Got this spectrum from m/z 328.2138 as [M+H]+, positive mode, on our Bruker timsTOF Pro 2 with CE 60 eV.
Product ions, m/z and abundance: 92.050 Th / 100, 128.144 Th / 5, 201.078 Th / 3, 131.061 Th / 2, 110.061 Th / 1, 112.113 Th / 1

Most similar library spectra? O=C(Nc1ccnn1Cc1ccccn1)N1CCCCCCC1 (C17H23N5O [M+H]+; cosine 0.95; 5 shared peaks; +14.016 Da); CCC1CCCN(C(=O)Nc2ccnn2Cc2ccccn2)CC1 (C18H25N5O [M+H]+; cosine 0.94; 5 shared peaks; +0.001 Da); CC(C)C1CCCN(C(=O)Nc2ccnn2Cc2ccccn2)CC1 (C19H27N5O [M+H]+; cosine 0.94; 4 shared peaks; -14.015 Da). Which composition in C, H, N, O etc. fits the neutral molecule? C18H25N5O. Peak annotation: 201.078 C10H9N4O+, 128.144 C8H18N+, 92.050 C6H6N+. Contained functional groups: urea, pyridine, pyrrolidine, pyrazole. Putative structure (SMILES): CC(C)CC1CCN(C(=O)Nc2ccnn2Cc2ccccn2)C1.
